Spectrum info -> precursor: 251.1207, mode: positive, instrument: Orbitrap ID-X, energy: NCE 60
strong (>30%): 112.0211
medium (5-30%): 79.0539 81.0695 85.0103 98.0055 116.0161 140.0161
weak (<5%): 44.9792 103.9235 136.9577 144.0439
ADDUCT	[M+H-H2O]+
FORMULA	C13H20N2O2S
GROUPS	amide; alcohol; thiazole
SMILES	C(CC(=O)N(C)CC1(O)CCCC1)c1cscn1
